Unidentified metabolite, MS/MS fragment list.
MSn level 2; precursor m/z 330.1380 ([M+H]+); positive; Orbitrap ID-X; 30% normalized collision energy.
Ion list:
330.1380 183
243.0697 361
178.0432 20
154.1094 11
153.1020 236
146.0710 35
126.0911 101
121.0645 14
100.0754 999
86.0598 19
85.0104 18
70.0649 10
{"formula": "C16H19N5OS", "smiles": "c1ccc(-c2nnc3sc(CCCN4CCOCC4)nn23)cc1"}
